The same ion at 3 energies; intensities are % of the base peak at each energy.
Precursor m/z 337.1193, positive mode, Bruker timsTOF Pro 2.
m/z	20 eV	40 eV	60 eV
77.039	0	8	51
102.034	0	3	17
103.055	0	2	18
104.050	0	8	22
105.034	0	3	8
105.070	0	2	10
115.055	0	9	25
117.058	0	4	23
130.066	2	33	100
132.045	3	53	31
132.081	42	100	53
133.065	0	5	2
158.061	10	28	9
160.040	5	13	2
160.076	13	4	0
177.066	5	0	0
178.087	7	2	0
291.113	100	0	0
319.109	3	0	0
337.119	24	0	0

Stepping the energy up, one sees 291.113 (C18H15N2O2+) lose its lead to 130.066 (C9H8N+).
Precursor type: [M+H]+. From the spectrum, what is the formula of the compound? C19H16N2O4. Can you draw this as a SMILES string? O=C(O)C1CN(C(=O)Cc2noc3ccccc23)Cc2ccccc21.
